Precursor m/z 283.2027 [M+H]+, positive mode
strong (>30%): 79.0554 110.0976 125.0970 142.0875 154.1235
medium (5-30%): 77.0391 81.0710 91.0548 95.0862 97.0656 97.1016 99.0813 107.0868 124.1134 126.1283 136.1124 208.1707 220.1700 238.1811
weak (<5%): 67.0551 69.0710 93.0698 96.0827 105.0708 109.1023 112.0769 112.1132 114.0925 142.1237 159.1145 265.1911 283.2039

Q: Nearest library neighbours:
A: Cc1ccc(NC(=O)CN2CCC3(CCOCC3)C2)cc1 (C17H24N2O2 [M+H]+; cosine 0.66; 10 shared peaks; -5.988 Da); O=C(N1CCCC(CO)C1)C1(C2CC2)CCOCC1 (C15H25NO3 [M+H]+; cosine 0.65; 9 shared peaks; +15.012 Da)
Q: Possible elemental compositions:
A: C15H26N2O3 (+3.8 ppm), C13H23FN6 (-5.0 ppm), C15H26F4 (-5.8 ppm); 10 CHNOPSFCl formulas within 10 ppm
Q: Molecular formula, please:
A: C15H26N2O3
Q: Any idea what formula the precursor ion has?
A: C15H27N2O3+
Q: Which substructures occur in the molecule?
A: amide; secondary amine
Q: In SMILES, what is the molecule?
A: NC(=O)C1(CNC2CCOC23CCCC3)CCOCC1
Q: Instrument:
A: Bruker timsTOF Pro 2
Q: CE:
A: 40 eV
